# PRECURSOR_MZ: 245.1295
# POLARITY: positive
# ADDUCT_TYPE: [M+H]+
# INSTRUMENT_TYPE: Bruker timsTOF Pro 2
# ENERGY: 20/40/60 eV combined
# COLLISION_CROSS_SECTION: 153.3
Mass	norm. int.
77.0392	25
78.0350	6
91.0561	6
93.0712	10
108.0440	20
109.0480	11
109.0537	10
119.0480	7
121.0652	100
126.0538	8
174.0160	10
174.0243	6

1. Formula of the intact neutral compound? C14H16N2O2
2. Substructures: amide; furan
3. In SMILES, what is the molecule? Cn1cccc1C(=O)NC1CCCc2occc21
4. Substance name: 1-methyl-N-(4,5,6,7-tetrahydro-1-benzofuran-4-yl)-1H-pyrrole-2-carboxamide
